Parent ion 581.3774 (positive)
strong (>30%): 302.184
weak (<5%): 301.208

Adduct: [2M+Na]+
Neutral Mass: 279.1947
Formula: C15H25N3O2
Precursor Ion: C30H50N6NaO4+
Instrument: Bruker timsTOF Pro 2
Collision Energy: 20 eV
Ccs: 247.4
